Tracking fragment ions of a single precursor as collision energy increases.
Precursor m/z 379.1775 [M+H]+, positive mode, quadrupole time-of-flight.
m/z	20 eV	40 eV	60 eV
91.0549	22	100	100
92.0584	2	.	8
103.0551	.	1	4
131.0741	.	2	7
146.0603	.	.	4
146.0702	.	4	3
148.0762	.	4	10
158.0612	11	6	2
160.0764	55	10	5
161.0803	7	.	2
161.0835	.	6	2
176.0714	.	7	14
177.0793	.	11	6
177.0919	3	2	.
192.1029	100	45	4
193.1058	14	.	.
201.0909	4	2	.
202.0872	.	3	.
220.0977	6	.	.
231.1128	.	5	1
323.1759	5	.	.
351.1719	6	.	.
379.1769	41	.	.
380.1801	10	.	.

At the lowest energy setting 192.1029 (C11H14NO2+) is the base peak; at the highest, 91.0549 (C7H7+) is.
{"fragments": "192.1029 C11H14NO2+; 176.0714 C10H10NO2+; 160.0764 C10H10NO+; 158.0612 C10H8NO+; 148.0762 C9H10NO+; 91.0549 C7H7+", "formula": "C21H22N4O3", "smiles": "c1(OC)cc2c(cc1OC)CCN(C(=O)c1cn(Cc3ccccc3)nn1)C2"}
